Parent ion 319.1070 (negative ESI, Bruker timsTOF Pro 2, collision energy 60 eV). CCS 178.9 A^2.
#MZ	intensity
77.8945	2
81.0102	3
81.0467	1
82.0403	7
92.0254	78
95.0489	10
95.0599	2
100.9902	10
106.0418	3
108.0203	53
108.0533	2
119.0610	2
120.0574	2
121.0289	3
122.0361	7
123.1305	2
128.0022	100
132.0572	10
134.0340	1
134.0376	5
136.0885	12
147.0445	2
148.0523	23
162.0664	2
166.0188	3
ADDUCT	[M-H]-
FORMULA	C14H17ClN6O
SMILES	CC(=O)Nc1c[nH]nc1C1CCCN(c2ncc(Cl)cn2)C1
